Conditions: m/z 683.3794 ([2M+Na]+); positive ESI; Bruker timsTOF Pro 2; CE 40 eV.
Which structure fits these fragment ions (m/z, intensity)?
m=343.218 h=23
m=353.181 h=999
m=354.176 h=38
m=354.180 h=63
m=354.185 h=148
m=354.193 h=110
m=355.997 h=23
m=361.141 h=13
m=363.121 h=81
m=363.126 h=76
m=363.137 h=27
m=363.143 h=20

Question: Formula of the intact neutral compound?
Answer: C19H26N2O3
